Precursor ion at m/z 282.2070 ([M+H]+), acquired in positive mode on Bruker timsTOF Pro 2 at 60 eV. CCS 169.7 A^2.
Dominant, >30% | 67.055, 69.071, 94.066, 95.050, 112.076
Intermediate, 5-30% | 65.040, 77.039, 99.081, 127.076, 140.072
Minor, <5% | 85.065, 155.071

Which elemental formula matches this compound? C16H27NO3
Which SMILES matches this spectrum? COC(=O)C1CCC(C(=O)NC2(C)CCC(C)CC2)C1
